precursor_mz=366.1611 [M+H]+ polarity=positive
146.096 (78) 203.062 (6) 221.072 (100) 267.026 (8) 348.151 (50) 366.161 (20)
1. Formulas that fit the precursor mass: C21H20FN3O2 (-0.4 ppm), C10H25F2N5O5S (-1.7 ppm), C15H26Cl2FN5 (-3.0 ppm); 34 CHNOPSFCl formulas within 5 ppm
2. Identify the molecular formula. C21H20FN3O2
3. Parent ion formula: C21H21FN3O2+
4. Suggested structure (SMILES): Cc1cc(F)ccc1-n1ccc(C(=O)N2CCc3ccccc3C2CO)n1
5. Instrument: Orbitrap ID-X
6. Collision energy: 20% (normalized)
